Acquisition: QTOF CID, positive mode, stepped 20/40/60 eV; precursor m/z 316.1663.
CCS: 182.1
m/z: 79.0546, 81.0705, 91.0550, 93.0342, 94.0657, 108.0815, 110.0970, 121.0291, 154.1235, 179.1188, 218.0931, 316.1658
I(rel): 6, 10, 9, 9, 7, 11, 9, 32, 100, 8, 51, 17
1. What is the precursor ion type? [M+H-NH3]+
2. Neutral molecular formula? C17H24N4O3
3. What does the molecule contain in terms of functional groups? amide, tertiary amine, pyridine, piperidine, pyrrolidine
4. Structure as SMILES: Cc1cc(C(=O)N2CCC(N3CCCC3C(N)=O)CC2)cc(O)n1
